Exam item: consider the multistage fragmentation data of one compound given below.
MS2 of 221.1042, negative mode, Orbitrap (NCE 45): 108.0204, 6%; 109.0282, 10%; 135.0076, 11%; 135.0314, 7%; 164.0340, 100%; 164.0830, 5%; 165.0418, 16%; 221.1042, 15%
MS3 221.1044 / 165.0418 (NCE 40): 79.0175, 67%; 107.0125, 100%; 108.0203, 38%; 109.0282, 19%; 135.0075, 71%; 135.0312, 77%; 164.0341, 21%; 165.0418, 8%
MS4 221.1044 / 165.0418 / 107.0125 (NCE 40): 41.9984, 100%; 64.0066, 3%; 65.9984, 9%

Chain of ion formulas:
C10H13N4O2-, minus C4H8 gives C6H5N4O2-
ADDUCT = [M-H]-
FORMULA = C10H14N4O2
CLASS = Imidazopyrimidines / Purines and purine derivatives
SMILES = CC(C)Cn1c(=O)n(C)c(=O)c2[nH]cnc21
NAME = 3-Isobutyl-1-methylxanthine
